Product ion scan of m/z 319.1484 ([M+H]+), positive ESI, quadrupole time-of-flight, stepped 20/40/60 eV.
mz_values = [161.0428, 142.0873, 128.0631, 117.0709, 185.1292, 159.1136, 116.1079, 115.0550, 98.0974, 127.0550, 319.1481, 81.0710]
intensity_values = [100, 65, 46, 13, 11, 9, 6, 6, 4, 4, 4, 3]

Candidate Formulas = C13H25ClF2O4 (+0.6 ppm), C25H18 (+0.9 ppm), C8H23ClN6O5 (-2.3 ppm), C17H22N2O2S (+2.9 ppm); 48 CHNOPSFCl formulas within 10 ppm
Formula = C17H22N2O2S
Smiles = CC(NC(=O)N1CCC(CO)CC1)c1csc2ccccc12
